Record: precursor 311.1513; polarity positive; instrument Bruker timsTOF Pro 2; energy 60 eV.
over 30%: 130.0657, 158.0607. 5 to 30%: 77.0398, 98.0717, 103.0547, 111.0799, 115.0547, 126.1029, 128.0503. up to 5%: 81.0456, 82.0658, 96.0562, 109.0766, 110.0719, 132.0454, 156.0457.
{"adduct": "[M+H]+", "formula": "C17H18N4O2", "groups": "amide; benzene ring; pyridine; pyrazole", "smiles": "CCc1cc(NC(=O)Cc2cc3ccccc3[nH]c2=O)n(C)n1"}
